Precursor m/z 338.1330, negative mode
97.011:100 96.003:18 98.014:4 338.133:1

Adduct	[M-H]-
Formula	C19H21N3OS
Precursor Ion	C19H20N3OS-
Groups	amide; benzene ring
Smiles	C1(c2nnsc2C(=O)NC2C3CCC2Cc2ccccc2C3)CC1
Instrument	Bruker timsTOF Pro 2
Collision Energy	stepped 20/40/60 eV
Ccs	195.2
